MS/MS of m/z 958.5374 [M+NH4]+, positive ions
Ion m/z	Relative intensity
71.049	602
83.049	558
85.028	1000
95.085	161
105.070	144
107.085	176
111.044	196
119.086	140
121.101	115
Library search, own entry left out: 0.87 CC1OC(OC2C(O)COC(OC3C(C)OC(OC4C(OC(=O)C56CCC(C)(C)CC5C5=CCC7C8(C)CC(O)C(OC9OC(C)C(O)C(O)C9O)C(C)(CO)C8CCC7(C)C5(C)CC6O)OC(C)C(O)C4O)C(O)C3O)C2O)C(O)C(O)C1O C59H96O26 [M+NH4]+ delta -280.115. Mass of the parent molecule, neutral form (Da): 940.5032. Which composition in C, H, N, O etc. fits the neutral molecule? C48H76O18. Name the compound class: Prenol lipids / Terpene glycosides. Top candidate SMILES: CC12CCC3C(C)(C)C(OC4OC(CO)C(O)C(OC5OC(C)C(OC6OC(C)C(O)C(O)C6O)C(O)C5O)C4O)CCC3(C)C1CC=C1C3C(C)C(C)CCC3(C(=O)O)CCC12C(=O)O. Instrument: Orbitrap ID-X. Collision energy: 60% (normalized).
